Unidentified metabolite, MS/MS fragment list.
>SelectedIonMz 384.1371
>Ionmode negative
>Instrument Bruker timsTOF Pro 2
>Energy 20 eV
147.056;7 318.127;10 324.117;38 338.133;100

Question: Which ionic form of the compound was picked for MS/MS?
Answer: [M+HCOO]-
Question: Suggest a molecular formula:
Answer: C16H19F2N3O3
Question: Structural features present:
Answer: amide, alcohol, methoxy, pyridine, pyrazole
Question: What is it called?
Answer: N-[(4,4-difluoro-1-hydroxycyclohexyl)methyl]-4-methoxypyrazolo[1,5-a]pyridine-3-carboxamide
Question: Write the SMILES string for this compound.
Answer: COc1cccn2ncc(C(=O)NCC3(O)CCC(F)(F)CC3)c12
